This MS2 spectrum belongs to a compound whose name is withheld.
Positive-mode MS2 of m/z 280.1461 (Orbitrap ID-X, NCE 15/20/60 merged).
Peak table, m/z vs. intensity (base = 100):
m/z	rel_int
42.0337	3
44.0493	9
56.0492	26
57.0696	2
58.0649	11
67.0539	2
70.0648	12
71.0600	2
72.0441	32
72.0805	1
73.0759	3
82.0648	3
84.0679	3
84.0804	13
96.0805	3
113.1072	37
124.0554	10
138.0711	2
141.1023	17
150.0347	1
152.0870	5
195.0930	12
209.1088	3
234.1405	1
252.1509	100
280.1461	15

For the [M+H]+ case the neutral comes to 280.1461 - 1.0073 = 279.1388 Da.
Note: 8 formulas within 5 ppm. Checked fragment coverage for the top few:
C15H22NO2P 0.0 ppm, 74%
C16H22ClNO -0.6 ppm, 74%
C14H18FN3O2 +1.9 ppm, 100%
C11H19F2N3O3 -2.2 ppm, 90%
Preferred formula C14H18FN3O2 -- +1.9 ppm, RDBE 7, strongest fragment support.
Top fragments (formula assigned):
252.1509 C13H19FN3O+, loss of carbon monoxide (CO)
195.0930 C10H12FN2O+, loss of C4H7NO
141.1023 C7H13N2O+, loss of C7H6FNO
113.1072 C6H13N2+, loss of C8H6FNO2
84.0804 C5H10N+, loss of C9H9FN2O2
72.0441 C3H6NO+, loss of C11H13FN2O
70.0648 C4H8N+, loss of C10H11FN2O2
58.0649 C3H8N+, loss of C11H11FN2O2
56.0492 C3H6N+, loss of C11H13FN2O2
This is 2-(2-ethyl-3-oxopiperazin-1-yl)-N-(3-fluorophenyl)acetamide (C14H18FN3O2): C(C)C1C(=O)NCCN1CC(=O)Nc1cccc(F)c1
